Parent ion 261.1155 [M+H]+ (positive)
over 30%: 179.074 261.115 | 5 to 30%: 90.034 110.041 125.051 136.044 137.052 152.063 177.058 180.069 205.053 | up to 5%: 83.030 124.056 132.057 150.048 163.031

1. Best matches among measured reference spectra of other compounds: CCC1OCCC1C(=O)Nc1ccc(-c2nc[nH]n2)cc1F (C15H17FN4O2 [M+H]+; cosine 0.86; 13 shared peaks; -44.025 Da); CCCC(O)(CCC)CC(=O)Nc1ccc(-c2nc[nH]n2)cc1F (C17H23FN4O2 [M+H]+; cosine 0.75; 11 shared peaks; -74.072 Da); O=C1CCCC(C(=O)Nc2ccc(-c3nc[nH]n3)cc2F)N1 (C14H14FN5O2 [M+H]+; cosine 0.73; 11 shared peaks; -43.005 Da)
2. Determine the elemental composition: C13H13FN4O
3. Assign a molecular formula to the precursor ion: C13H14FN4O+
4. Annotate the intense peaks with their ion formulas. 205.053 C9H6FN4O+, 179.074 C8H8FN4+, 110.041 C6H5FN+
5. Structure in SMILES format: O=C(CC1CC1)Nc1ccc(-c2nc[nH]n2)cc1F
6. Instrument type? Bruker timsTOF Pro 2
7. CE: 20/40/60 eV combined
8. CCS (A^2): 164.5
